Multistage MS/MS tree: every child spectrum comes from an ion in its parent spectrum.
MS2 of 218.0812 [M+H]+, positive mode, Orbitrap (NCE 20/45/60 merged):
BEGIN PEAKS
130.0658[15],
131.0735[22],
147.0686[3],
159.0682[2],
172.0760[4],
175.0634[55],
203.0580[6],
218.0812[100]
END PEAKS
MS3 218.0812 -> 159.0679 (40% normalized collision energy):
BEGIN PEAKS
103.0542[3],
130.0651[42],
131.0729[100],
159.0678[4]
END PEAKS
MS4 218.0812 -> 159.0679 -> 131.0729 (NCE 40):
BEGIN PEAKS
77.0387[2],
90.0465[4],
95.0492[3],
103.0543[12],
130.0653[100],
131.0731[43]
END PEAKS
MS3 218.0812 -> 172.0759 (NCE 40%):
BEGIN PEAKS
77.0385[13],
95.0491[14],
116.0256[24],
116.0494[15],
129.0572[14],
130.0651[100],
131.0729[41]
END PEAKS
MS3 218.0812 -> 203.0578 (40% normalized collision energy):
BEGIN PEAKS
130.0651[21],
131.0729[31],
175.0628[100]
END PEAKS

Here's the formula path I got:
C12H12NO3+ -(C2H3O2)-> C10H9NO+ -(CO)-> C9H9N+
C12H12NO3+ -(CH2O2)-> C11H10NO+
C12H12NO3+ -(CH3)-> C11H9NO3+
Q: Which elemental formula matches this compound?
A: C12H11NO3
Q: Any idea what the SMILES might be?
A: Cc1cc(C(=O)O)c2cc(OC)ccc2n1
